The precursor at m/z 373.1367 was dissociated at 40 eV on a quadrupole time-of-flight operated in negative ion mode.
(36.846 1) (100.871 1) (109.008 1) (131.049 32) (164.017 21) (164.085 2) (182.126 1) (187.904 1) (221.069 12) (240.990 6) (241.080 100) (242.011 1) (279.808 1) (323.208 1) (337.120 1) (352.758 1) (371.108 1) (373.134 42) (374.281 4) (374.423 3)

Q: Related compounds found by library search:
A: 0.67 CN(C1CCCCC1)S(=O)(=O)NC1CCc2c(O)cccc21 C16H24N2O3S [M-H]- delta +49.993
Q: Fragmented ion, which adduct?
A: [M-H]-
Q: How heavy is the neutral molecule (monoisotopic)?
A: 374.1442
Q: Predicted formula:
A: C20H20F2N2O3
Q: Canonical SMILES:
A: Cc1ccc(CC(=O)N2CCN(C(=O)c3c(F)ccc(O)c3F)CC2)cc1
Q: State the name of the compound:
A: 1-[4-(2,6-difluoro-3-hydroxybenzoyl)piperazin-1-yl]-2-(4-methylphenyl)ethan-1-one
